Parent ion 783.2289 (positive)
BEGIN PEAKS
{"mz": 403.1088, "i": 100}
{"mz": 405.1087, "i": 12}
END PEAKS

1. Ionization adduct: [2M+Na]+
2. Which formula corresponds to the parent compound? C21H20N2O3S
3. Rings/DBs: 13
4. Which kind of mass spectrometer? Bruker timsTOF Pro 2
5. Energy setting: 20/40/60 eV combined
6. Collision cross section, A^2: 251.2
